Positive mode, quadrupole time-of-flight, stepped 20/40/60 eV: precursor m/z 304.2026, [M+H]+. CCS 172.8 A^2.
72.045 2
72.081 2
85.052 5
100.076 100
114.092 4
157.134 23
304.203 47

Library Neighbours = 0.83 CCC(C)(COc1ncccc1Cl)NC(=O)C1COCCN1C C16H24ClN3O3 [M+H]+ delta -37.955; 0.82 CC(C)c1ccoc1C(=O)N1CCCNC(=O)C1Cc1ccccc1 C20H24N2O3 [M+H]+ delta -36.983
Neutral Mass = 303.1947
Formula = C17H25N3O2
Fragments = 157.134 C8H17N2O+, 114.092 C6H12NO+, 100.076 C5H10NO+, 85.052 C4H7NO+
Name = 1-(2,3-dihydro-1H-indol-1-yl)-2-{[(4-methylmorpholin-2-yl)methyl]amino}propan-1-one
Smiles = CC(NCC1CN(C)CCO1)C(=O)N1CCc2ccccc21
